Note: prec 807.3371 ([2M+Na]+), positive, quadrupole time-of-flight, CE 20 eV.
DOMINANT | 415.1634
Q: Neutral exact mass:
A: 392.1736
Q: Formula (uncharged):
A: C23H24N2O4
Q: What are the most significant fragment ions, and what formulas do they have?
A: 415.1634 C23H24N2NaO4+
